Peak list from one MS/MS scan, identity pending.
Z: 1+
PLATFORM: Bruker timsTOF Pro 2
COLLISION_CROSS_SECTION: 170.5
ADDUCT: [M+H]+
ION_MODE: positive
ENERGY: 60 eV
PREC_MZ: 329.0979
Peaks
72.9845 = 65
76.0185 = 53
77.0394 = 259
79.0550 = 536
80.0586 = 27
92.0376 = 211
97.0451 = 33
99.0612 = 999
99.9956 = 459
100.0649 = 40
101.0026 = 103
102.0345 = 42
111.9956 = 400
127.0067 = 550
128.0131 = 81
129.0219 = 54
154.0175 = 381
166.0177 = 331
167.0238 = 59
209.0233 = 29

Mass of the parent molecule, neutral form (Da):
328.0902
What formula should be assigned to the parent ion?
C14H16ClF2N4O+
Fragment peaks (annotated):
102.0345 C4H5FNO+, 99.0612 C6H8F+, 97.0451 C6H6F+
Formula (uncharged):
C14H15ClF2N4O
Unsaturation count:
8
Identify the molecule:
N-({6-chloro-[1,2,4]triazolo[4,3-a]pyridin-3-yl}methyl)-1-(difluoromethyl)cyclopentane-1-carboxamide
Structure, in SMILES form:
O=C(NCc1nnc2ccc(Cl)cn12)C1(C(F)F)CCCC1
